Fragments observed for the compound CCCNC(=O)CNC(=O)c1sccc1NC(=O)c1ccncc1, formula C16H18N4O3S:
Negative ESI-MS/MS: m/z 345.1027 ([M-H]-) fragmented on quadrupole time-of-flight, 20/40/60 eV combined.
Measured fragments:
large [>30%]:
203.028 [C10H7N2OS-]; 345.103 [C16H17N4O3S-]
medium [5-30%]:
78.035 [C5H4N-]; 123.986 [C5H2NOS-]; 141.067 [C6H9N2O2-]; 175.033 [C9H7N2S-]; 176.017; 201.013 [C10H5N2OS-]; 242.039 [C12H8N3OS-]
small [<5%]:
228.024 [C11H6N3OS-]; 248.050 [C11H10N3O2S-]; 327.092 [C16H15N4O2S-]
Collision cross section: 178.9
